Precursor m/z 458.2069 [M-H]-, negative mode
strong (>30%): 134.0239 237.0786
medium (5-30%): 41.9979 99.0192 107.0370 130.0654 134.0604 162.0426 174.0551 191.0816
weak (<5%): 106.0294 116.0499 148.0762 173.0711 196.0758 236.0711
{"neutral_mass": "459.2158", "formula": "C27H29N3O4", "smiles": "CCOc1ccc(NC(=O)C(Cc2ccccc2)NC(=O)CNC(=O)c2ccc(C)cc2)cc1", "instrument": "Orbitrap ID-X", "collision_energy": "60% (normalized)"}
